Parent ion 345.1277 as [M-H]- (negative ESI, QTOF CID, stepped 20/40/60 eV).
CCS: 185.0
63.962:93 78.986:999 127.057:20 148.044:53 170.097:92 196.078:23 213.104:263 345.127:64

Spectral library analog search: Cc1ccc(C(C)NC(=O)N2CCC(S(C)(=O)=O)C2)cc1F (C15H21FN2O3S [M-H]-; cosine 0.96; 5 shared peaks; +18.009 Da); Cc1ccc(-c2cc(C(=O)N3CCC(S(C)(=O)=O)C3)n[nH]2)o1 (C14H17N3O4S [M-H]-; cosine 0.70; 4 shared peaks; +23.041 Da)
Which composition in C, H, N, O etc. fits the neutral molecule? C18H22N2O3S
Functional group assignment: sulfone, urea, benzene ring, pyrrolidine
Propose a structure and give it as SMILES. CC(NC(=O)N1CCC(S(C)(=O)=O)C1)c1ccc2ccccc2c1
